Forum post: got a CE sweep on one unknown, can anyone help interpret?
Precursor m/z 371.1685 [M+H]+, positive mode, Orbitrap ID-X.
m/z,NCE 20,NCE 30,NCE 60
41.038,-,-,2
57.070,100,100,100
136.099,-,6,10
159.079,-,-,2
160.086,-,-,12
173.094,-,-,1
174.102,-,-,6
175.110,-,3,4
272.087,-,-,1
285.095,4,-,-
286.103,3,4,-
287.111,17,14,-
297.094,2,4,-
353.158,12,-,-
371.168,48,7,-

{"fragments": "353.158 C17H20F3N4O+, 287.111 C15H13F2N4+, 57.070 C4H9+", "formula": "C17H21F3N4O2", "smiles": "CN(C)c1ccc(NC(=O)C(C)(C)C)c(Cc2nnc(C(F)(F)F)o2)c1"}
